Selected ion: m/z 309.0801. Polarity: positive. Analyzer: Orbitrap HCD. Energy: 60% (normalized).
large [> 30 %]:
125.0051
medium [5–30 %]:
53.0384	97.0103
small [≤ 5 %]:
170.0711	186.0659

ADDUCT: [M+H]+
PRECURSOR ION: C16H13N4OS+
FORMULA: C16H12N4OS
RDBE: 13
SMILES: Cc1ccc(-c2nc(-c3cccc(-c4ccn[nH]4)c3)no2)s1
NAME: 5-(5-METHYLTHIOPHEN-2-YL)-3-[3-(1H-PYRAZOL-5-YL)PHENYL]-1,2,4-OXADIAZOLE
